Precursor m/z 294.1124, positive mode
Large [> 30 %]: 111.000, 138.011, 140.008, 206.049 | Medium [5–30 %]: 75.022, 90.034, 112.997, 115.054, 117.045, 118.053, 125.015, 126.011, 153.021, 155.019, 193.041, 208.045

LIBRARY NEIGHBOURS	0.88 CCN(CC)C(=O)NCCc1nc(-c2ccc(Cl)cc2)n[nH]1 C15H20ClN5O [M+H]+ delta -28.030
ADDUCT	[M+H]+
CANDIDATE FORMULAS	C10H16F5NO3 (+0.3 ppm), C13H16ClN5O (+2.7 ppm), C10H16FN3O6 (+9.6 ppm); 33 CHNOPSFCl formulas within 10 ppm
FORMULA	C13H16ClN5O
SMILES	CCNC(=O)NCCc1nc(-c2ccc(Cl)cc2)n[nH]1
INSTRUMENT	Bruker timsTOF Pro 2
COLLISION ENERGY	60 eV
CCS	169.5
